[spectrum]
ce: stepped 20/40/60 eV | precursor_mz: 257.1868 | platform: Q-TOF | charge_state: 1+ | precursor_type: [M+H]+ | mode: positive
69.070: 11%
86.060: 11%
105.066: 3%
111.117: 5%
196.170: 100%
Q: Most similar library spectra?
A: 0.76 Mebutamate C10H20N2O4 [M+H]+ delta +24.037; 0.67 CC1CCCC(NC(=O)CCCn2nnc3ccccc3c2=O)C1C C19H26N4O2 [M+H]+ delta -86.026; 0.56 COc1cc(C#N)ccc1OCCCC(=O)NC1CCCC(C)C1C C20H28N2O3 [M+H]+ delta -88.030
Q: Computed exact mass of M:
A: 256.1787
Q: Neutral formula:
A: C13H24N2O3
Q: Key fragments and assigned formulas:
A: 196.170 C12H22NO+, 86.060 C4H8NO+, 69.070 C5H9+
Q: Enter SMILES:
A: CC1(C)CCCCC1CC(=O)NCCOC(N)=O
Q: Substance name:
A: 2-[2-(2,2-dimethylcyclohexyl)acetamido]ethyl carbamate
